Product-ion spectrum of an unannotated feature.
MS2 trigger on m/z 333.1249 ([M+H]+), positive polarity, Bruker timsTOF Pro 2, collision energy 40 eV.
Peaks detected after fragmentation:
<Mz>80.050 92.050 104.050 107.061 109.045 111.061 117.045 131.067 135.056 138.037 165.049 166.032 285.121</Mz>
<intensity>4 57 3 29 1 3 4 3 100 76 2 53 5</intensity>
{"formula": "C15H19F3N2OS", "smiles": "CSCc1cccnc1C(=O)NC1CCC(C(F)(F)F)CC1"}
